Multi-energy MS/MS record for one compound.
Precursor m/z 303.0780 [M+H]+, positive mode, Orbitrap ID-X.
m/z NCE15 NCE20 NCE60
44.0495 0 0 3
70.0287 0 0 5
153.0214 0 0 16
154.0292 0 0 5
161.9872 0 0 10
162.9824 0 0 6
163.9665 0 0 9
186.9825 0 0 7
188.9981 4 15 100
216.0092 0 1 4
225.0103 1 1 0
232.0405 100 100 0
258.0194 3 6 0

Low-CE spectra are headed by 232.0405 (C9H12Cl2N3+); high-CE spectra are headed by 188.9981 (C7H7Cl2N2+).
FRAGMENTS	232.0405 C9H12Cl2N3+, 188.9981 C7H7Cl2N2+, 153.0214 C7H6ClN2+
FORMULA	C12H16Cl2N4O
SMILES	CCNC(=O)N1CCN(c2ncc(Cl)cc2Cl)CC1
